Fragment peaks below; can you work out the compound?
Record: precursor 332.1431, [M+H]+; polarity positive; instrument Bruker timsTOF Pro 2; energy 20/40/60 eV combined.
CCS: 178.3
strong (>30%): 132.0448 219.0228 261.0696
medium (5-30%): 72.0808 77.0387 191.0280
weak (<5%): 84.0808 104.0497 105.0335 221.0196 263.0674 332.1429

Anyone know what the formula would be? C17H21N3O2S
Output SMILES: CC(C)n1c(SCC(=O)N2CCCC2)nc2ccccc2c1=O
